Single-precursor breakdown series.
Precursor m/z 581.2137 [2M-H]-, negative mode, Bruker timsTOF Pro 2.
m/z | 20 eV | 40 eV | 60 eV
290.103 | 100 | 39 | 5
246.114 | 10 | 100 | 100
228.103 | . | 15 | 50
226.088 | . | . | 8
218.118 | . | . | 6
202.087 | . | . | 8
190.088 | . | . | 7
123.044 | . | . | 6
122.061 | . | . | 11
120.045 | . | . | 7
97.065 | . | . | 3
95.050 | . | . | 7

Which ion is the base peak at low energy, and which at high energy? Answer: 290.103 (C15H16NO5-) and 246.114 (C14H16NO3-), respectively.
1. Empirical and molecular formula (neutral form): C15H17NO5
2. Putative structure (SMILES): O=C(O)C1c2ccoc2CCN1C(=O)C1CC2CCC1O2
